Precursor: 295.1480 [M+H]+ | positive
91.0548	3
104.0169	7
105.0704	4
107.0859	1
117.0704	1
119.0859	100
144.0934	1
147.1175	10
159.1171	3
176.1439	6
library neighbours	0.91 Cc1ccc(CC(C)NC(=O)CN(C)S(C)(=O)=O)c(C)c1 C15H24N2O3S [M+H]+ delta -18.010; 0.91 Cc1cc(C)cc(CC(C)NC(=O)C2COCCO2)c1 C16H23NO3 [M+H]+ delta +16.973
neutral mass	294.1402
candidate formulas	C15H19F5 (+0.1 ppm), C15H22N2O2S (+1.8 ppm), C12H20F6O (-3.8 ppm), C17H20F2O2 (-8.2 ppm); 25 CHNOPSFCl formulas within 10 ppm
formula	C15H22N2O2S
fragments	147.1175 C11H15+, 119.0859 C9H11+, 104.0169 C3H6NOS+
diagnostic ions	91.0548 = benzyl/tropylium
groups	amide; thioether; benzene ring
smiles	Cc1cc(C)cc(CC(C)NC(=O)CSCC(N)=O)c1
instrument	Bruker timsTOF Pro 2
collision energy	40 eV
ccs	171.1
